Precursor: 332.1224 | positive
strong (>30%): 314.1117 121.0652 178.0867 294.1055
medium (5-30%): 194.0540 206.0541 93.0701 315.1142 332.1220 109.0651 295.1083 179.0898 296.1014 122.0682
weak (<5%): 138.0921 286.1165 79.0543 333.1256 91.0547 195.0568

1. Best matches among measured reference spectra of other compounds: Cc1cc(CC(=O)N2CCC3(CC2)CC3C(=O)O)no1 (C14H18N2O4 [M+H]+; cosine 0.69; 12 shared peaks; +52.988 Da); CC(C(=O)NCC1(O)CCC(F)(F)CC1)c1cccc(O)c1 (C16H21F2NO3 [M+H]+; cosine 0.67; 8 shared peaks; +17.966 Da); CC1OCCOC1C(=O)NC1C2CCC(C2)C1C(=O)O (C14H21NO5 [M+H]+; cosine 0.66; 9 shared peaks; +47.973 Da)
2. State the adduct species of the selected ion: [M+H]+
3. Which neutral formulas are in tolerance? C14H16F3N3O3 (+2.3 ppm), C12H21N5O2S2 (+4.4 ppm), C12H15F6N3O (+9.6 ppm); 58 CHNOPSFCl formulas within 10 ppm
4. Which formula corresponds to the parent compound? C14H16F3N3O3
5. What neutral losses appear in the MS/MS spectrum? H2O (water) to 314.1117; H4O2 (two waters) to 296.1014
6. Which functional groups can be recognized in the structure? carboxylic acid; amide; piperidine; pyrazole; trifluoromethyl
7. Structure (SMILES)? O=C(O)C1CC12CCN(C(=O)Cn1ccc(C(F)(F)F)n1)CC2
8. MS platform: Bruker timsTOF Pro 2
9. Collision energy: 20 eV
10. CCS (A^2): 170.2
